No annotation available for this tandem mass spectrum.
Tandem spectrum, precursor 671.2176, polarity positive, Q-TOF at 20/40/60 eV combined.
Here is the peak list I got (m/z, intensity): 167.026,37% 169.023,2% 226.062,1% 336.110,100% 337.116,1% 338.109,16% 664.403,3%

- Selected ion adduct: [2M+H]+
- Suggest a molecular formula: C16H18ClN3O3
- Identify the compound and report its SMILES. Cc1cc(Cl)c(C(=O)NC2COCC2Oc2cn[nH]c2)cc1C
